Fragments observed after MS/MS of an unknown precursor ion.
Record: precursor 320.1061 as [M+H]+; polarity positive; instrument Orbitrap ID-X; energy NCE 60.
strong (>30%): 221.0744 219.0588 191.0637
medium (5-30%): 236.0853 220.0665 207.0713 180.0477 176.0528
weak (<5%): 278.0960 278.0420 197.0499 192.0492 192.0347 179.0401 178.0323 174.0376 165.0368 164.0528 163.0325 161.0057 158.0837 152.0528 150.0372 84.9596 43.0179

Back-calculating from [M+H]+, 320.1061 - 1.0073 yields a neutral mass of 319.0988 Da.
30 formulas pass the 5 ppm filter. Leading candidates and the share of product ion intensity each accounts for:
C15H17N3O3S -0.7 ppm, 96%
C7H19ClFN7O2S -1.6 ppm, 94%
C10H18ClN7OS +1.9 ppm, 96%
C9H18N7O2PS +2.5 ppm, 97%
Coverage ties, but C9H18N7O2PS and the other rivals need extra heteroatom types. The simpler C15H17N3O3S is right (-0.7 ppm; RDBE 9).
Main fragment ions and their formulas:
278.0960 C13H16N3O2S+, loss of ketene (C2H2O)
236.0853 C11H14N3OS+, loss of C4H4O2
221.0744 C11H13N2OS+, loss of C4H5NO2
220.0665 C11H12N2OS+, loss of C4H6NO2
219.0588 C11H11N2OS+, loss of C4H7NO2
192.0347 C9H8N2OS+, loss of C6H10NO2
191.0637 C10H11N2S+, loss of C5H7NO3
Here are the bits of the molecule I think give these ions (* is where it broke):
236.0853 *N(*)n1c(C)nc2sc3c(c2c1=O)CCCC3
221.0744 *n1c(C)nc2sc3c(c2c1=O)CCCC3
220.0665 *n1c(C)nc2sc3c(c2c1=O)CCCC3
219.0588 *n1c(C)nc2sc3c(c2c1=O)CCCC3
Here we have N-Acetyl-N-(2-methyl-4-oxo-5,6,7,8-tetrahydro[1]benzothieno[2,3-d]pyrimidin-3(4H)-yl)acetamide, C15H17N3O3S, whose SMILES is CC(=O)N(C(C)=O)n1c(C)nc2sc3c(c2c1=O)CCCC3.
